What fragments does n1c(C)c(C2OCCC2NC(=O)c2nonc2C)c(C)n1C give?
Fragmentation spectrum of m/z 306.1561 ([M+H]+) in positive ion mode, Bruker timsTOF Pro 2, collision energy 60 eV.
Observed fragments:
above 30% of base peak	111.0923 [C6H11N2+]
5-30%	82.0290 [C4H4NO+]; 83.0244 [C3H3N2O+]; 84.0448 [C4H6NO+]; 112.0399 [C5H6NO2+]; 123.0921 [C7H11N2+]; 137.0714 [C7H9N2O+]; 139.0875 [C7H11N2O+]
